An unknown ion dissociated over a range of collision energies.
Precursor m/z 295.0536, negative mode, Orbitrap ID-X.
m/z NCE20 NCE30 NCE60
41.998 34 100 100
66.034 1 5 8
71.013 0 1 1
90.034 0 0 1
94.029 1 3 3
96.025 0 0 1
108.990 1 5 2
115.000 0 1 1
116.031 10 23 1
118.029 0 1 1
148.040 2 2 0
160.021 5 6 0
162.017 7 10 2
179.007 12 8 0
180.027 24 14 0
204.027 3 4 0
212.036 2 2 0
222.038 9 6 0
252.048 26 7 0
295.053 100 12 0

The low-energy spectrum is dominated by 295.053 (C10H10F3N2O5-), the high-energy spectrum by 41.998 (CNO-).
{"adduct": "[M-H]-", "fragments": "252.048 C9H9F3NO4-, 179.007 C5H2F3N2O2-, 41.998 CNO-", "formula": "C10H11F3N2O5", "class": "Pyrimidine 2-deoxyribonucleosides", "smiles": "O=c1[nH]c(=O)n(C2CC(O)C(CO)O2)cc1C(F)(F)F", "name": "Trifluridine"}
